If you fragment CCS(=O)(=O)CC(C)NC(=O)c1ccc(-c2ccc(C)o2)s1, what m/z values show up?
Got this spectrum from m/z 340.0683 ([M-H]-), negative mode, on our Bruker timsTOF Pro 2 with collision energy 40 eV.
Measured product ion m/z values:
63.9630   47
78.9865   73
93.0025   100
107.0172   20
120.0058   2
147.9986   3
163.0229   35
